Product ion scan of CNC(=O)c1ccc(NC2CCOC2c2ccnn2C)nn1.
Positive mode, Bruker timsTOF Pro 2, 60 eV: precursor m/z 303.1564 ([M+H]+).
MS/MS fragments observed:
# intense (>30%)
83.0612, 95.0610, 182.0720
# moderate (5-30%)
80.0503, 105.0451, 109.0400, 118.0525, 143.0612, 151.0874, 155.0623, 156.0624, 170.0718, 171.0775, 183.0777, 184.0851, 185.0906
